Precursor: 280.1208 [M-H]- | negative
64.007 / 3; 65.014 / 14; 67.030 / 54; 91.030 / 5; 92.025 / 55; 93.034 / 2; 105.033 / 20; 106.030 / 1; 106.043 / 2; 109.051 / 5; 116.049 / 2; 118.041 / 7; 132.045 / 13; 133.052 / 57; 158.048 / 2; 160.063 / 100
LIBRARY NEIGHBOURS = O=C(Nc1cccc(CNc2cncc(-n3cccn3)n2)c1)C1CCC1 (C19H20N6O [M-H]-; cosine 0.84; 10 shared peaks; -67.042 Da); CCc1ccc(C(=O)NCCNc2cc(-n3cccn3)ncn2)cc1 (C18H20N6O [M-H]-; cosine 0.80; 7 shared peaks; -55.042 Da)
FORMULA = C15H15N5O
FRAGMENTS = 160.063 C7H6N5-; 105.033 C7H5O-; 92.025 C4H2N3-; 91.030 C5H3N2-; 67.030 C3H3N2-; 65.014 C3HN2-
SMILES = OCc1cccc(CNc2cncc(-n3cccn3)n2)c1
NAME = [3-({[6-(1H-pyrazol-1-yl)pyrazin-2-yl]amino}methyl)phenyl]methanol
INSTRUMENT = Bruker timsTOF Pro 2
COLLISION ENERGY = 60 eV
CCS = 169.9
